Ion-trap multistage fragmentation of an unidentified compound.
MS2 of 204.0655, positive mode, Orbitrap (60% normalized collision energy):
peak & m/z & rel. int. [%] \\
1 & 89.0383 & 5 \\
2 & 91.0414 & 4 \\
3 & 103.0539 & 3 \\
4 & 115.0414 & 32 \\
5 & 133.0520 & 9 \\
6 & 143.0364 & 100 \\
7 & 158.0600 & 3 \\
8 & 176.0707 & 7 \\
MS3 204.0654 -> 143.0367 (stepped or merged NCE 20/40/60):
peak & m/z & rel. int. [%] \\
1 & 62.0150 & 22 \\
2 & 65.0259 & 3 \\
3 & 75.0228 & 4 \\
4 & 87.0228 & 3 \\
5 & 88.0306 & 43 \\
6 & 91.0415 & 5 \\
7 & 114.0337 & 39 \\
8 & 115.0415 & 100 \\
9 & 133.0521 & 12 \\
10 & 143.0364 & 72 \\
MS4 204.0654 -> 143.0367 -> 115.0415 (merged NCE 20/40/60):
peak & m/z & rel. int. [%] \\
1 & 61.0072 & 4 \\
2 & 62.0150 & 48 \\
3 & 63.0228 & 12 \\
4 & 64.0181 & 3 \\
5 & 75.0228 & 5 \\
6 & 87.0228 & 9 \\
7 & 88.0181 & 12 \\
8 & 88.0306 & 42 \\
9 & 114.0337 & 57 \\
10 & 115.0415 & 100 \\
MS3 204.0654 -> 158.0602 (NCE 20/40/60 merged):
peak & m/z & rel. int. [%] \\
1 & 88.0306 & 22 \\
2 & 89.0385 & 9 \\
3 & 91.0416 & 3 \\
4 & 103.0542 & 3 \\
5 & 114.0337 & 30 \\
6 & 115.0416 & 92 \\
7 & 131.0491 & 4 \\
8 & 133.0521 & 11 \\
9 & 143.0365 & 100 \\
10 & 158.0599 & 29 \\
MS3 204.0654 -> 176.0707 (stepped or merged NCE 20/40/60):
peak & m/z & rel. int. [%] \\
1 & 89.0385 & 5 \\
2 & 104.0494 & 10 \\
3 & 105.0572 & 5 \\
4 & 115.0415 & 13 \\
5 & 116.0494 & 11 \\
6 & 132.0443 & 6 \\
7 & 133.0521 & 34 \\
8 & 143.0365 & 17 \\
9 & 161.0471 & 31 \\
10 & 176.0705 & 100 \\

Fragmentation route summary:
C11H10NO3+ -(C2H5O2)-> C9H5NO+ -(CO)-> C8H5N+
C11H10NO3+ -(CH2O2)-> C10H8NO+
C11H10NO3+ -(CO)-> C10H10NO2+
Question: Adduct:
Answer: [M+H]+
Question: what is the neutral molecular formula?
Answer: C11H9NO3
Question: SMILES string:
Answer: c12ccccc1cc(C(=O)O)nc2OC
